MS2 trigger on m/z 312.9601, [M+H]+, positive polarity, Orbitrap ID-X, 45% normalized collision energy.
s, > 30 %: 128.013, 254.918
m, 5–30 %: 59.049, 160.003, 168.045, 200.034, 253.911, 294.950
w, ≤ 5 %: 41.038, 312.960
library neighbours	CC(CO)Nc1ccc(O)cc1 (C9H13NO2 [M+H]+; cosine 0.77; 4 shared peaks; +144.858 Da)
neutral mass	311.9526
formula	C8H10ClIN2O
smiles	CC(CO)Nc1cc(I)c(Cl)cn1
